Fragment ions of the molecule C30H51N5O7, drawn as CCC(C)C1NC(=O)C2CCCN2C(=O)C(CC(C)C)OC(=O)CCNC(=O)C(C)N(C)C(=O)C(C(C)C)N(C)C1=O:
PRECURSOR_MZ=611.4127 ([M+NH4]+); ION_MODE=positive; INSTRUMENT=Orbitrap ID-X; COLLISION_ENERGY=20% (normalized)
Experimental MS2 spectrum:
pk 594.387 100,
pk 199.144 32,
pk 114.055 31,
pk 481.303 30
